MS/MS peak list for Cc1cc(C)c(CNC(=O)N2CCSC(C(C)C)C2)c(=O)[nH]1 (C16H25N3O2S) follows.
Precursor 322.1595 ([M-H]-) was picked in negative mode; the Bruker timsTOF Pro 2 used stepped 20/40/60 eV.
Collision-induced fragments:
above 30% of base peak: 134.0614 144.0847 177.0669 187.0911 322.1600 | 5-30%: 84.0817 85.0405 122.0608 127.0886 151.0875
Ion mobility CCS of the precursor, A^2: 175.9
